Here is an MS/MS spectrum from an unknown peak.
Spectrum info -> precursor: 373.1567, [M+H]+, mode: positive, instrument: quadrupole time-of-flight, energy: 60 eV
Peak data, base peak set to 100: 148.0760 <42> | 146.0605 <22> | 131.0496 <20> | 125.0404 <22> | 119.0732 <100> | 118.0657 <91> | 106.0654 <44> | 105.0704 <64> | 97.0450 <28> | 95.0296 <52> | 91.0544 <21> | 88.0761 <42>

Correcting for [M+H]+, the parent compound comes out at 373.1567 - 1.0073 = 372.1494 Da.
A 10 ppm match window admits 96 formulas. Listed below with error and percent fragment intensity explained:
C13H21FN8O2S +0.5 ppm, 100%
C17H22F2N2O5 -0.7 ppm, 100%
C21H17FN6 -1.2 ppm, 100%
C20H21FN2O4 +2.4 ppm, 100%
C21H17FN6 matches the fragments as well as C20H21FN2O4; still, the formula is C20H21FN2O4 (+2.4 ppm, RDBE 11).
Taking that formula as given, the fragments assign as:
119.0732 C8H9N+, loss of C12H13FNO4
118.0657 C8H8N+, loss of C12H14FNO4
106.0654 C7H8N+, loss of C13H14FNO4
95.0296 C6H4F+, loss of C14H18N2O4
88.0761 C4H10NO+, loss of C16H12FNO3
Rough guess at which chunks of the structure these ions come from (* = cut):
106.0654 *Cc1ccc(N*)cc1
95.0296 *c1ccc(F)cc1
88.0761 *N1CCOCC1
The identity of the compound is O=C(COc1ccc(F)cc1)Nc1ccc(CC(=O)N2CCOCC2)cc1, formula C20H21FN2O4.
